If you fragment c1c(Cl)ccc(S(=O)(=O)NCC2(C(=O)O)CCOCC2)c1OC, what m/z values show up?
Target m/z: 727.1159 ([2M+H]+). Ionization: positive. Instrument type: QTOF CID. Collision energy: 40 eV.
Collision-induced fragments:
79.055	2
97.065	11
188.977	4
204.972	4
288.046	100
318.056	48
346.051	24
364.061	11
Collision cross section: 248.0
